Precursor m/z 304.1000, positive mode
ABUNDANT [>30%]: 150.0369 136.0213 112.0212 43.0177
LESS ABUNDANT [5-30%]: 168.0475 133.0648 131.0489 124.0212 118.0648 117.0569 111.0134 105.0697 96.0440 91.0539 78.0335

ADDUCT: [M+H]+
CANDIDATE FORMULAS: C14H19F2NS2 (+0.1 ppm), C16H17NO3S (-0.6 ppm), C7H19FN5O3PS (-1.0 ppm), C13H15F2NO5 (+3.0 ppm), C13H18FNO4S (-4.4 ppm); 24 CHNOPSFCl formulas within 5 ppm
FORMULA: C16H17NO3S
PRECURSOR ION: C16H18NO3S+
SMILES: c1cccnc1SCC(O)COc1ccc(C(C)=O)cc1
INSTRUMENT: Orbitrap ID-X
COLLISION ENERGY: 60% (normalized)
